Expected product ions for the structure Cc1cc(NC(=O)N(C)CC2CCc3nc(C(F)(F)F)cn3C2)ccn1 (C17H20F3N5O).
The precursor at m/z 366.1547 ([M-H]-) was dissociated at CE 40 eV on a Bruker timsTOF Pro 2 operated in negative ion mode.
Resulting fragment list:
232.107: 100 C10H13F3N3-
107.061: 52 C6H7N2-
177.094: 22
189.064: 21 C8H8F3N2-
148.025: 21
